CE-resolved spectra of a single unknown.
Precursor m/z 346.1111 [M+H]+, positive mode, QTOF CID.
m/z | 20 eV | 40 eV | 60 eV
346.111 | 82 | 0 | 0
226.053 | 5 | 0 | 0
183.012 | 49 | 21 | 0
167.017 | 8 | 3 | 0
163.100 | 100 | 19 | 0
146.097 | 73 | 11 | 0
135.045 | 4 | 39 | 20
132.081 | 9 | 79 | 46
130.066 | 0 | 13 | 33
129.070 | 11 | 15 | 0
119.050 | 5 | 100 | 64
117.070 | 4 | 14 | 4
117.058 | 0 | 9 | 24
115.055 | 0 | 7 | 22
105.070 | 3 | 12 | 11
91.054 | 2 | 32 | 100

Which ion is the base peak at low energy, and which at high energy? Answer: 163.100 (C10H13NO+) and 91.054 (C7H7+), respectively.
FRAGMENTS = 183.012 C8H7O3S+; 163.100 C10H13NO+; 146.097 C10H12N+; 132.081 C9H10N+; 130.066 C9H8N+; 129.070 C10H9+; 119.050 C8H7O+; 117.070 C9H9+
FORMULA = C18H19NO4S
SMILES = c1(C2CN(S(=O)(=O)c3ccc4c(c3)CCO4)CCO2)ccccc1
